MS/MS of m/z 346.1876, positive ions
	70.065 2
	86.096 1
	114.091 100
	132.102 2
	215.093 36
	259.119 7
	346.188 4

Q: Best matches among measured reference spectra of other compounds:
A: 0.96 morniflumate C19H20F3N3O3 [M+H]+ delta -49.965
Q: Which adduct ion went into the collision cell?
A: [M+H]+
Q: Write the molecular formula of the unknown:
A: C17H23N5O3
Q: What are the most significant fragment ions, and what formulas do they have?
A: 259.119 C13H15N4O2+; 215.093 C11H11N4O+; 114.091 C6H12NO+
Q: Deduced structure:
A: Cn1cc(-c2cc(CNC(=O)OCCN3CCOCC3)ccn2)cn1
Q: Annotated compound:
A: 2-(morpholin-4-yl)ethyl N-{[2-(1-methyl-1H-pyrazol-4-yl)pyridin-4-yl]methyl}carbamate
Q: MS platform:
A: Orbitrap ID-X
Q: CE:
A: NCE 30
